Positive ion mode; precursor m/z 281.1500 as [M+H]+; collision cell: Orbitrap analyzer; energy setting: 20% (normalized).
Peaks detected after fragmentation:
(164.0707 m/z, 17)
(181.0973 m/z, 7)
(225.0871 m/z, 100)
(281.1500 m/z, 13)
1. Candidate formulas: C14H20N2O4 (+1.5 ppm), C12H22F2N2OS (+2.3 ppm), C15H16N6 (-3.3 ppm), C17H19F3 (-4.1 ppm); 9 CHNOPSFCl formulas within 5 ppm
2. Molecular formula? C14H20N2O4
3. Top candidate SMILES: Cc1cc(CC(NC(=O)OC(C)(C)C)C(=O)O)ccn1
